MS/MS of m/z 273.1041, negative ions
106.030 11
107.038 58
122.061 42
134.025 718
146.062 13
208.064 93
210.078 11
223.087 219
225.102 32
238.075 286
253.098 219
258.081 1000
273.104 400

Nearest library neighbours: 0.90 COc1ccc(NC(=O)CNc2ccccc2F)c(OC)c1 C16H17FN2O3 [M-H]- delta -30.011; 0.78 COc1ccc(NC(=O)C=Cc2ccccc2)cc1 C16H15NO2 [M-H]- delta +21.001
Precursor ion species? [M-H]-
Possible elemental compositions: C15H15FN2O2 (-1.4 ppm), C7H17ClF2N6O (-2.4 ppm), C8H15FN8S (-3.9 ppm), C13H20FO3P (-7.4 ppm); 26 CHNOPSFCl formulas within 10 ppm
Empirical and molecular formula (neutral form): C15H15FN2O2
Proposed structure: COc1ccc(NC(=O)CNc2ccccc2F)cc1
Which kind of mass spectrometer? Bruker timsTOF Pro 2
Energy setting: 20 eV
Collision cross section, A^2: 167.2
